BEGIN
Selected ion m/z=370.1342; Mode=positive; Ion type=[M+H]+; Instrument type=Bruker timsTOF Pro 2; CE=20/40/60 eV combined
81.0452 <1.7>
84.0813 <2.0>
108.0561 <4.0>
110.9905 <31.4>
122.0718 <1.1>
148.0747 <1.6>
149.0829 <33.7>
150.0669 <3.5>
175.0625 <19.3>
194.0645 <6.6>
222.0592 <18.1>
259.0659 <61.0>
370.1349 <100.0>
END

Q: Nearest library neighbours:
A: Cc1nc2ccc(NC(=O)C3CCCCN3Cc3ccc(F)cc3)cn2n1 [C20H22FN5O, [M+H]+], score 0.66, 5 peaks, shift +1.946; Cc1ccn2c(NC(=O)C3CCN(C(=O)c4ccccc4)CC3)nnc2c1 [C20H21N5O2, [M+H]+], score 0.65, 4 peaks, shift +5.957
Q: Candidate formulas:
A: C23H16FN3O (-2.2 ppm), C18H19N5O2S (+2.6 ppm), C10H24ClN9S2 (-4.2 ppm), C12H19ClF3N7O (-6.1 ppm); 94 CHNOPSFCl formulas within 10 ppm
Q: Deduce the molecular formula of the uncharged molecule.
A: C18H19N5O2S
Q: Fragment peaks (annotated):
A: 222.0592 C11H12NO2S+; 194.0645 C10H12NOS+; 175.0625 C8H7N4O+; 149.0829 C7H9N4+; 110.9905 C5H3OS+
Q: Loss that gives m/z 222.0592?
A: C7H8N4
Q: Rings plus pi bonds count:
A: 12
Q: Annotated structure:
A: Cc1nc2ccc(NC(=O)C3CCCCN3C(=O)c3cccs3)cn2n1
